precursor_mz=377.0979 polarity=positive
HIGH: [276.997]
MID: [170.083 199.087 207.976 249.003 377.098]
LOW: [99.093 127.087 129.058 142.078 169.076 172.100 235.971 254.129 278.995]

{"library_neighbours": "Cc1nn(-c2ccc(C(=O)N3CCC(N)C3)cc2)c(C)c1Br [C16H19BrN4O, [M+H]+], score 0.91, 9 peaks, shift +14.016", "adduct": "[M+H]+", "formula": "C17H21BrN4O", "groups": "amide, secondary amine, benzene ring, piperazine, pyrazole, aryl bromide", "smiles": "Cc1nn(-c2ccc(C(=O)N3CCNC(C)C3)cc2)c(C)c1Br", "instrument": "Bruker timsTOF Pro 2", "collision_energy": "40 eV", "ccs": "190.8"}
